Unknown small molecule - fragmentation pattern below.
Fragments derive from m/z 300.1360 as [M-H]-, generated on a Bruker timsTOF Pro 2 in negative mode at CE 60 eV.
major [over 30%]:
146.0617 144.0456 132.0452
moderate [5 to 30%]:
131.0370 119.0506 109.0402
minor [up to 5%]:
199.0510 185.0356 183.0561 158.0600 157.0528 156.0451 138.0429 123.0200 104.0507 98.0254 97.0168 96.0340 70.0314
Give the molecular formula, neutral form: C16H19N3O3. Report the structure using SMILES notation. COc1cccc2c1CCN(C(=O)Nc1c(C)noc1C)C2.
